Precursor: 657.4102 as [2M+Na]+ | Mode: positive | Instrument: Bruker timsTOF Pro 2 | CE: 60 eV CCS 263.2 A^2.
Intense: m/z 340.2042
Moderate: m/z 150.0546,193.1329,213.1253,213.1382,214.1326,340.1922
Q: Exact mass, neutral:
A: 317.2103
Q: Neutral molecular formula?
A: C18H27N3O2
Q: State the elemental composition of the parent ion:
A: C36H54N6NaO4+
Q: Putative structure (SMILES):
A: CC1COCC1NC(=O)N1CCC(CN)(c2ccccc2)CC1
Q: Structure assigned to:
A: 4-(aminomethyl)-N-(4-methyloxolan-3-yl)-4-phenylpiperidine-1-carboxamide
